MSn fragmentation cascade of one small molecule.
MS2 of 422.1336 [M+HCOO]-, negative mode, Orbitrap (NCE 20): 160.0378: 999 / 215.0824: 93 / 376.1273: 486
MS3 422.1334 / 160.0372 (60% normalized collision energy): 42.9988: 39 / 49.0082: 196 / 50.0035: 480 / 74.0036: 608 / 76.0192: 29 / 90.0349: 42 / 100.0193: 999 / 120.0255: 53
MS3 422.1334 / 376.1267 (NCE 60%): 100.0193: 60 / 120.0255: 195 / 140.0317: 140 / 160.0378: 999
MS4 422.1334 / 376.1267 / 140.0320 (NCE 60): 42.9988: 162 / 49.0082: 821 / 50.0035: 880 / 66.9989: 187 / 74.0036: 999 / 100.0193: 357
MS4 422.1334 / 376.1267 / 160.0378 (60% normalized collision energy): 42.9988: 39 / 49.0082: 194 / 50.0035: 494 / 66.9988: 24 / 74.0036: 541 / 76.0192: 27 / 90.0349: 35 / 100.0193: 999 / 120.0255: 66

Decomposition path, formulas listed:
C20H19F3N3O4-, minus C13H14N2O4 gives C7H5F3N-
C20H19F3N3O4-, minus CH2O2 gives C19H17F3N3O2-, minus C12H13FN2O2 gives C7H4F2N-
C20H19F3N3O4-, minus CH2O2 gives C19H17F3N3O2-, minus C12H12N2O2 gives C7H5F3N-
{"formula": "C19H18F3N3O2", "smiles": "O=C(NCC1CC(=O)N(c2ccccc2)C1)Nc1ccccc1C(F)(F)F"}
